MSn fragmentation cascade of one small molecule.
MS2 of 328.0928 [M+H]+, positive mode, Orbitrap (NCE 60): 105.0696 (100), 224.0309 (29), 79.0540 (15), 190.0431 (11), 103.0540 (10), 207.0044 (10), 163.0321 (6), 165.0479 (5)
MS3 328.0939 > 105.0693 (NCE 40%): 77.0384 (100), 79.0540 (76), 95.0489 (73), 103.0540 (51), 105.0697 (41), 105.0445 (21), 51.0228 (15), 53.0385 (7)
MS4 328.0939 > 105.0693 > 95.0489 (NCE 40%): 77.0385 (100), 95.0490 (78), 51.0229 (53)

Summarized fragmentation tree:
C17H18N3S2+ -(C9H9N3S2)-> C8H9+
1. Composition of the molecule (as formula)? C17H17N3S2
2. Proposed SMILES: Nc1nc(SCCc2ccccc2)nc2sc3c(c12)CCC3
